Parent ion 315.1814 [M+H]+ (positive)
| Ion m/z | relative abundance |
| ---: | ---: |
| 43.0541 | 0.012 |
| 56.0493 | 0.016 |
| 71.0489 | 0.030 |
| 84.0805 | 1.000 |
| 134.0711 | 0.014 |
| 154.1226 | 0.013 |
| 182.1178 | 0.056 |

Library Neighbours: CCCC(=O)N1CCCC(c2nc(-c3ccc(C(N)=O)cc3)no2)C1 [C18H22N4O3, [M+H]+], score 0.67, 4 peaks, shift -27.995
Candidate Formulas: C17H22N4O2 (-0.5 ppm), C9H24ClFN8O (-1.4 ppm), C11H28Cl2N6 (-3.6 ppm), C14H28F2O3S (+4.5 ppm); 16 CHNOPSFCl formulas within 5 ppm
Formula: C17H22N4O2
Fragments: 182.1178 C10H16NO2+, 84.0805 C5H10N+
Smiles: CCCC(=O)N1CCCCC1C(=O)Nc1nc2ccccc2[nH]1
Instrument: Orbitrap ID-X
Collision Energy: 60% (normalized)
